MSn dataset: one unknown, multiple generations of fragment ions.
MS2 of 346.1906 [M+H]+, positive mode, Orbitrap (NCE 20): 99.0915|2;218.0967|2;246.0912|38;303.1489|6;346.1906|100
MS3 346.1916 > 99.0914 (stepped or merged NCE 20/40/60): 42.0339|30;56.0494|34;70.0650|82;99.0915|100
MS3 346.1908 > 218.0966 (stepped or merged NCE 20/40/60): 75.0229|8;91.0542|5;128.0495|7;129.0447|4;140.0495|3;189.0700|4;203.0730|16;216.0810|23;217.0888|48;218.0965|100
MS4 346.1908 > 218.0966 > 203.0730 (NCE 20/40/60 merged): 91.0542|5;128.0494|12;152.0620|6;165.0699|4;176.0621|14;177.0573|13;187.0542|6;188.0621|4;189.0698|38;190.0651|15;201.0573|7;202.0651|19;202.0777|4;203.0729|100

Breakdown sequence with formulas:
C22H24N3O+ -(C17H13NO)-> C5H11N2+
C22H24N3O+ -(C6H12N2O)-> C16H12N+ -(CH3)-> C15H9N+
Question: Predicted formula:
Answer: C22H23N3O
Question: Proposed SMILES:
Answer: Cc1cccc(-c2cc(C(=O)N3CCN(C)CC3)c3ccccc3n2)c1
